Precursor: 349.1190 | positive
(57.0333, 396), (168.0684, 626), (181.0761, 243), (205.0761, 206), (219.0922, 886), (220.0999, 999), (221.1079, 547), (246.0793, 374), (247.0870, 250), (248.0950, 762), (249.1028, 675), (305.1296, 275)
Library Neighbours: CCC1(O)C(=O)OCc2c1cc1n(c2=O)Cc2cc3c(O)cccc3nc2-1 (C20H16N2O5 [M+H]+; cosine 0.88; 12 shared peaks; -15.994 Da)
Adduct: [M+H]+
Formula: C20H16N2O4
Rdbe: 14
Np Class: Alkaloids > Tryptophan alkaloids
Smiles: CCC1(O)C(=O)OCc2c1cc1n(c2=O)Cc2cc3ccccc3nc2-1
Name: camptothecin
Reported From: Camptotheca acuminata, Nothapodytes nimmoniana, Ophiorrhiza pumila and others
Instrument: Orbitrap ID-X
Collision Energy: NCE 60
